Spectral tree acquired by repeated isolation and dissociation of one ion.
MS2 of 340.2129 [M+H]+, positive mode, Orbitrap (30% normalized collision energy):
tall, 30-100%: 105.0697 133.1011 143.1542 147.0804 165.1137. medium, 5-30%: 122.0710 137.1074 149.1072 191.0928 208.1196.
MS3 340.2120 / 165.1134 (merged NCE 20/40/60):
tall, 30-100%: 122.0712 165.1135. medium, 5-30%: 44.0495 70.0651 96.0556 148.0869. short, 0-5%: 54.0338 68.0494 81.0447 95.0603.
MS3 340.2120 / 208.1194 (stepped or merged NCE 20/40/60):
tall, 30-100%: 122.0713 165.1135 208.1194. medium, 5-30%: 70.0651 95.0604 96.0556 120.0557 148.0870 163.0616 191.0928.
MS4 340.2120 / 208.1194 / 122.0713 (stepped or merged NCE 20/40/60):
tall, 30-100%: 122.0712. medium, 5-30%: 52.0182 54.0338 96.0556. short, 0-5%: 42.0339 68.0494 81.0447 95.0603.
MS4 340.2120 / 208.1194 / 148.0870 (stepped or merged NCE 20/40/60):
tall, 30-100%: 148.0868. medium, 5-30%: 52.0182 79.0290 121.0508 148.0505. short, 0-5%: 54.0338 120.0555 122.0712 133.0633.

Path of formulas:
C19H26N5O+, minus C11H13NO gives C8H13N4+
C19H26N5O+, minus C10H12 gives C9H14N5O+, minus C3H6N2O gives C6H8N3+
C19H26N5O+, minus C10H12 gives C9H14N5O+, minus CH4N2O gives C8H10N3+
1. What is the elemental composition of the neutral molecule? C19H25N5O
2. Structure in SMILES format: CCC(NC(=O)N1CCN(c2cccnn2)CC1)c1ccc(C)cc1
